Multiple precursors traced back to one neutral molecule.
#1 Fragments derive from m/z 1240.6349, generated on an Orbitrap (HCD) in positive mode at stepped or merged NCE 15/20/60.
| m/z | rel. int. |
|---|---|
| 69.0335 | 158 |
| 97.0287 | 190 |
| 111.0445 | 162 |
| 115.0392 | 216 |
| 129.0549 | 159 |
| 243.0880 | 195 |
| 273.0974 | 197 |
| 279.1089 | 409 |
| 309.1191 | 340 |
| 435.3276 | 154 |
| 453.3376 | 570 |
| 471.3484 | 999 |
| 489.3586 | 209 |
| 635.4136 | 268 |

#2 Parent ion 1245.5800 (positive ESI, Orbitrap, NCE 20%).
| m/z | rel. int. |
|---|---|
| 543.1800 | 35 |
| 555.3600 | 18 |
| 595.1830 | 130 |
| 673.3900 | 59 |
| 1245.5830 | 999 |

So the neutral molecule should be 1222.6011 from 1240.6349 as [M+NH4]+, 1222.5908 from 1245.5800 as [M+Na]+.
FORMULA	C58H94O27
FRAGMENTS	from the [M+Na]+ precursor, 595.1830 C22H36NaO17+
SMILES	CC1OC(OC2C(OC(=O)C34CCC(C)(C)CC3C3=CCC5C6(C)CC(O)C(OC7OC(CO)C(O)C(O)C7O)C(C)(CO)C6CCC5(C)C3(C)CC4)OC(CO)C(O)C2O)C(O)C(OC2OCC(O)(CO)C2O)C1OC1OCC(O)C(O)C1O
NAME	Polygalasaponin V
